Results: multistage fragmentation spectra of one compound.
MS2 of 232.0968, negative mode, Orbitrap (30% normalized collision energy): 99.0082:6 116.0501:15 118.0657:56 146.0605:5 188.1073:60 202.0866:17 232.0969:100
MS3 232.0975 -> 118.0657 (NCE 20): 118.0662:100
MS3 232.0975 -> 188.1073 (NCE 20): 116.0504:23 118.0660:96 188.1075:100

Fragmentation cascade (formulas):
C13H14NO3- -(C5H6O3)-> C8H8N-
C13H14NO3- -(CO2)-> C12H14NO-
{"adduct": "[M-H]-", "formula": "C13H15NO3", "smiles": "Cc1ccc(CN2CC(C(=O)O)CC2=O)cc1"}
